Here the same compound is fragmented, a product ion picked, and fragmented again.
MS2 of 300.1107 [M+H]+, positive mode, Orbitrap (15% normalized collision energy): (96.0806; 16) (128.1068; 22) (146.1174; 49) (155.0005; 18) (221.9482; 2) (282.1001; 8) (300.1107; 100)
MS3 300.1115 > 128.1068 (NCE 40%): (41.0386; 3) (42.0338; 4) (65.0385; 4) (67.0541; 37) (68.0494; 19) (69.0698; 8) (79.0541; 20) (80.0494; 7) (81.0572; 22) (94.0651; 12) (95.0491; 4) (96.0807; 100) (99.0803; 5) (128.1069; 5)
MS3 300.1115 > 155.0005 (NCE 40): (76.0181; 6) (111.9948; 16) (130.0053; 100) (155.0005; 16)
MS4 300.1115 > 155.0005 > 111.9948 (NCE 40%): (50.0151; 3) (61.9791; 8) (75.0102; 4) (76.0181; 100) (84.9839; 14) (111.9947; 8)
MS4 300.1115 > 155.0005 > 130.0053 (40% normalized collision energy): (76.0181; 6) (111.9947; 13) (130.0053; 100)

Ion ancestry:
C13H19ClN3O3+ -(C6H5ClN2O2)-> C7H14NO+
C13H19ClN3O3+ -(C7H15NO2)-> C6H4ClN2O+ -(CHNO)-> C5H3ClN+
{"formula": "C13H18ClN3O3", "smiles": "COCC1(O)CCN(C(=O)Nc2ccc(Cl)cn2)CC1"}
